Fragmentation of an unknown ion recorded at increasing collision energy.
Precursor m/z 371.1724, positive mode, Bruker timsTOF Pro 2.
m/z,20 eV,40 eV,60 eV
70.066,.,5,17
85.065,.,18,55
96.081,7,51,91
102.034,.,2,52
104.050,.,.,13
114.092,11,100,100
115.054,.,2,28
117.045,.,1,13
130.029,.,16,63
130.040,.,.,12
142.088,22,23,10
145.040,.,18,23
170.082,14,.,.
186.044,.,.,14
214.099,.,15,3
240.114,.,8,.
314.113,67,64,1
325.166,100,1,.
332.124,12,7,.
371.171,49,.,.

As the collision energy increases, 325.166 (C18H21N4O2+) gives way to 114.092 (C6H12NO+) as the dominant ion.
How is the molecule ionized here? [M+H]+
Determine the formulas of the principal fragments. 325.166 C18H21N4O2+; 314.113 C16H16N3O4+; 214.099 C12H12N3O+; 186.044 C10H6N2O2+; 145.040 C8H5N2O+; 142.088 C7H12NO2+; 130.029 C8H4NO+; 117.045 C7H5N2+
Molecular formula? C19H22N4O4
Q: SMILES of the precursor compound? C=CCNC(=O)c1cccc(-c2noc(CN3CCCCC(O)C3=O)n2)c1
Common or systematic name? 3-{5-[(3-hydroxy-2-oxoazepan-1-yl)methyl]-1,2,4-oxadiazol-3-yl}-N-(prop-2-en-1-yl)benzamide
